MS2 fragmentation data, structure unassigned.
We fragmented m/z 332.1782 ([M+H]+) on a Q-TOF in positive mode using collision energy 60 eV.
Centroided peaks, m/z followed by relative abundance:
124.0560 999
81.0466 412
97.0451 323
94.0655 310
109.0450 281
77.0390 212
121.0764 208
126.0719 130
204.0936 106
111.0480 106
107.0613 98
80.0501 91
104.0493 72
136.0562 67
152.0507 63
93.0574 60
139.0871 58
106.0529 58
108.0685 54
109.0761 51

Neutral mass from [M+H]+: 332.1782 - 1.0073 = 331.1709 Da.
35 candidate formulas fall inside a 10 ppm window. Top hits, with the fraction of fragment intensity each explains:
C15H23F2N3O3 +0.5 ppm, 97%
C18H22FN3O2 +4.0 ppm, 100%
C15H26FN3O2S -6.2 ppm, 97%
C11H19F2N9O +8.6 ppm, 97%
Fragment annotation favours C18H22FN3O2, with a +4.0 ppm error and RDBE of 9.
Assigned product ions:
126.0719 C7H9FN+, loss of C11H14N2O2
124.0560 C7H7FN+, loss of C11H16N2O2
121.0764 C7H9N2+, loss of C11H14FNO2
109.0450 C7H6F+, loss of C11H17N3O2; fluorobenzyl
97.0451 C6H6F+, loss of C12H17N3O2
94.0655 C6H8N+, loss of C12H15FN2O2
77.0390 C6H5+, loss of C12H18FN3O2; phenyl
Match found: C18H22FN3O2 / Cc1ccc(NC(=O)C2CCOC2c2cnn(C(C)C)c2)cc1F
